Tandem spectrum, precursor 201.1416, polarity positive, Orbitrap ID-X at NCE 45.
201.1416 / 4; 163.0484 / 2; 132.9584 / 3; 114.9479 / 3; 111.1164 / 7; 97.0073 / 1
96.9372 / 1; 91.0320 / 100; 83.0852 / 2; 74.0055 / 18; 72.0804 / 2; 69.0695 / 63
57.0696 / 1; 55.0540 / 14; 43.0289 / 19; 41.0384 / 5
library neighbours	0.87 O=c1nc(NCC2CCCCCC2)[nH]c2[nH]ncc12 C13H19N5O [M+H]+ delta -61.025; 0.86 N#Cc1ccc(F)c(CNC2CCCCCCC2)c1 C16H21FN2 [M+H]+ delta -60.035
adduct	[M+H]+
formula	C10H20N2S
fragments	91.0320 C2H7N2S+; 74.0055 C2H4NS+; 69.0695 C5H9+; 55.0540 C4H7+; 43.0289 CH3N2+
smiles	CSC1=NC(C)(C)CCC(C)(C)N1
